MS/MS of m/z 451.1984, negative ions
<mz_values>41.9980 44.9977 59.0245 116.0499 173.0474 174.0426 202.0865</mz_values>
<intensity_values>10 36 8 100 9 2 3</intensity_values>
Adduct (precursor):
[M+HCOO]-
Candidate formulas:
C17H33F3O5S (+0.3 ppm), C23H26N4O3 (-0.7 ppm), C15H30N6O5S (+0.9 ppm), C18H29F3N4OS (-3.0 ppm); 48 CHNOPSFCl formulas within 5 ppm
Assigned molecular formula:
C23H26N4O3
Signature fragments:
41.9980 = cyanate
Structure, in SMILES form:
CCOc1ccc(N2CC(NC(=O)NCCn3ccc4ccccc43)CC2=O)cc1
MS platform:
Orbitrap ID-X
Energy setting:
NCE 60%
